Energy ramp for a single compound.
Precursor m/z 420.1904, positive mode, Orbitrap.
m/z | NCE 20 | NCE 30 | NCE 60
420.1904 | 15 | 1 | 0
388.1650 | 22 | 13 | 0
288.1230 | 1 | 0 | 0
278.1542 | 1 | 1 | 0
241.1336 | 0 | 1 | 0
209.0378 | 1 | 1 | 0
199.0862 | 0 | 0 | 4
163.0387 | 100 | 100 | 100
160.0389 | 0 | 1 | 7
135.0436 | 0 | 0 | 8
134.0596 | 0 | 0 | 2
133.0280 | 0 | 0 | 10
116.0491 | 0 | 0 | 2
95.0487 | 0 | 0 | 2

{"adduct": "[M+H]+", "fragments": "388.1650 C23H22N3O3+, 163.0387 C9H7O3+", "formula": "C24H25N3O4", "smiles": "COC(=O)c1ccccc1C(=O)N1CCCC(Cc2nc(-c3ccccc3C)no2)C1"}
